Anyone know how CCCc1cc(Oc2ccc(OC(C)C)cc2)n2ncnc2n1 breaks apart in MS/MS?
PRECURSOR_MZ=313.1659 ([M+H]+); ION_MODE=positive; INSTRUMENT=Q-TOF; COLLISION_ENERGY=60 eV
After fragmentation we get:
strong (>30%): 137.0827 187.0621 242.0803
medium (5-30%): 95.0358 107.0448 120.0460 179.0933
